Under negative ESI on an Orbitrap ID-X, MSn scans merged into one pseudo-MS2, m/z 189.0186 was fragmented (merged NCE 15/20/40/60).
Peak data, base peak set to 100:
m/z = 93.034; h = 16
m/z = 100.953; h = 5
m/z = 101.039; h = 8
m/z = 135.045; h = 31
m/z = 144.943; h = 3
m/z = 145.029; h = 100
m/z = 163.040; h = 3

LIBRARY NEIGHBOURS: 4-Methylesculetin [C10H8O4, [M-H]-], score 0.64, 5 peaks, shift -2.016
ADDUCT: [M-H]-
NEUTRAL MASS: 190.0266
FORMULA: C10H6O4
PRECURSOR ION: C10H5O4-
FRAGMENTS: 145.029 C9H5O2-, 101.039 C8H5-
NEUTRAL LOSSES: CO2 (carbon dioxide) to 145.029
CLASS: Benzopyrans / 1-benzopyrans
SMILES: O=C(O)c1cc(=O)c2ccccc2o1
NAME: chromocarb
